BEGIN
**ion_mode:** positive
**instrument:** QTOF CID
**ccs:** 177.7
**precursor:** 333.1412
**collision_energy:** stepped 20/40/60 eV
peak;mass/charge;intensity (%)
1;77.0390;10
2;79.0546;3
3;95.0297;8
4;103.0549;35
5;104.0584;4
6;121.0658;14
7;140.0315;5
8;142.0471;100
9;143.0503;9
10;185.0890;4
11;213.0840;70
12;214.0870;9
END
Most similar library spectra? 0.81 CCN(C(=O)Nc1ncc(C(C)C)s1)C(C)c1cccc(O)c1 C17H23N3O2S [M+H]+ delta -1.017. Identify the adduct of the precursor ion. [M+H]+. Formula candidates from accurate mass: C18H18F2N2O2 (+0.9 ppm), C8H25ClN8S2 (+2.1 ppm), C10H25N2O8P (-2.8 ppm), C9H24N4O7S (-8.0 ppm); 62 CHNOPSFCl formulas within 10 ppm. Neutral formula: C18H18F2N2O2. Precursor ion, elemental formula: C18H19F2N2O2+. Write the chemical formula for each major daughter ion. 213.0840 C10H11F2N2O+, 142.0471 C7H6F2N+, 77.0390 C6H5+. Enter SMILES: O=C1C(NC(CO)c2ccccc2)CCN1c1c(F)cccc1F.
